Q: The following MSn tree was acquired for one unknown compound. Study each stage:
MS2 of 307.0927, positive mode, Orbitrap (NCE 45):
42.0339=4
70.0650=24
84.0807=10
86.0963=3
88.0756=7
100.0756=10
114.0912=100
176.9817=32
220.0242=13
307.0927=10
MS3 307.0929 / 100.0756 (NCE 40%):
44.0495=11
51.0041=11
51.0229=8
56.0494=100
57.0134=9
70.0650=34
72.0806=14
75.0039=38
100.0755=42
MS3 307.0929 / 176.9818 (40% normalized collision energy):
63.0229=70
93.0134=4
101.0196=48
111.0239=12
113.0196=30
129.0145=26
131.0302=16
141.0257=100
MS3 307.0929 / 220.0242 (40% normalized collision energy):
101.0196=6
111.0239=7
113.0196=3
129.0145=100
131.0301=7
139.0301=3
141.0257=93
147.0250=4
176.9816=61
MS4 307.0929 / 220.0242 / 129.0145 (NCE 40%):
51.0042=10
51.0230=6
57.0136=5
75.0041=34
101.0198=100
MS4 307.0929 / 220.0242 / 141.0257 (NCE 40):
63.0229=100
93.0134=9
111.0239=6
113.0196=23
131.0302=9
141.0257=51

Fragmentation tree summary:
C12H17F2N2O3S+, minus C7H7F2NO2S gives C5H10NO+
C12H17F2N2O3S+, minus C6H14N2O gives C6H3F2O2S+
C12H17F2N2O3S+, minus C4H9NO gives C8H8F2NO2S+
ADDUCT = [M+H]+
FORMULA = C12H16F2N2O3S
SMILES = c1(F)cccc(F)c1S(=O)(=O)NCCN1CCOCC1
